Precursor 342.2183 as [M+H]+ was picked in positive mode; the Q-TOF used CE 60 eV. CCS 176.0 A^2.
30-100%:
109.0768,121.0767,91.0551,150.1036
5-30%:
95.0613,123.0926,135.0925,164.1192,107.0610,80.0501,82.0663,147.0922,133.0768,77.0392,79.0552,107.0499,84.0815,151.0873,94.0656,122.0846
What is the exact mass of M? 341.2103
What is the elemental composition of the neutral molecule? C20H27N3O2
Annotated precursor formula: C20H28N3O2+
Major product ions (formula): 121.0767 C7H9N2+, 109.0768 C6H9N2+, 91.0551 C7H7+
Identify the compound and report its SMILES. CC(C)c1ccc(OCC(=O)N2CCC(c3cnn(C)c3)CC2)cc1
